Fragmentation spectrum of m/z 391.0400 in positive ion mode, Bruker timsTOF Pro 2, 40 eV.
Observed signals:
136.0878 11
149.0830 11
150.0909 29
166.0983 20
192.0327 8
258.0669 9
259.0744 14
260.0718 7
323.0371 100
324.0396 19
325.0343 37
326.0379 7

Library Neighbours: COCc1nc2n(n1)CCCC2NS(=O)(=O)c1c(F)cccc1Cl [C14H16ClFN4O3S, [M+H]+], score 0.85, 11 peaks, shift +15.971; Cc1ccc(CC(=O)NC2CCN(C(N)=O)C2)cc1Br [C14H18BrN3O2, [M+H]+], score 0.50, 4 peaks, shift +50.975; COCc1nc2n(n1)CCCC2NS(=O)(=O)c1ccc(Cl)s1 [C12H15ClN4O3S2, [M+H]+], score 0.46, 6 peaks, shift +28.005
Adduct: [M+H]+
Formula: C14H16Cl2N4O3S
Fragments: 323.0371 C13H12ClN4O2S+, 166.0983 C8H12N3O+, 149.0830 C7H9N4+
Smiles: COCc1nc2n(n1)CCCC2NS(=O)(=O)c1cc(Cl)ccc1Cl
